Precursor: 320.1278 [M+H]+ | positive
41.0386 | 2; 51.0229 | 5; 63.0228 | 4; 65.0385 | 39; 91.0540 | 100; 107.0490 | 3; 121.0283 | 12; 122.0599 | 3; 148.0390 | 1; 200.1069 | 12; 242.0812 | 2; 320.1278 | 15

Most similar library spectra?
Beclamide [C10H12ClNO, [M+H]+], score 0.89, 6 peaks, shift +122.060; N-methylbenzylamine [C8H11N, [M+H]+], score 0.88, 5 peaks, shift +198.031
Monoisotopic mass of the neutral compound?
319.1208
Formulas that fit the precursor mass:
C8H17F4N7S (+0.9 ppm), C20H17NO3 (-1.0 ppm), C10H23FNO7P (+2.8 ppm), C17H18FNO4 (-4.6 ppm); 25 CHNOPSFCl formulas within 5 ppm
Anyone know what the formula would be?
C20H17NO3
What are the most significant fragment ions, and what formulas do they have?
121.0283 C7H5O2+; 91.0540 C7H7+; 65.0385 C5H5+
Compound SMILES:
N(C(=O)c1ccccc1OCc1ccccc1)c1ccc(O)cc1
Instrument:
Orbitrap ID-X, MSn scans merged into one pseudo-MS2
Energy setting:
merged NCE 20/30/40/60
